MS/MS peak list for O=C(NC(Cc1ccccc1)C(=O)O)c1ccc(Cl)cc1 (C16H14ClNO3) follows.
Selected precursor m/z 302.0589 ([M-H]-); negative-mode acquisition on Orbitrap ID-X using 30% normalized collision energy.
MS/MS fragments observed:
mz,intensity,formula
154.0053,100,C7H5ClNO-
258.0671,58,C15H13ClNO-
41.9979,46,CNO-
91.0544,29,C7H7-
166.0051,16,C8H5ClNO-
110.9998,14,C6H4Cl-
167.0130,11,
147.0439,7,C9H7O2-
222.0908,5,C15H12NO-
302.0573,4,C16H13ClNO3-
135.9949,3,C7H3ClN-
146.0601,2,C9H8NO-
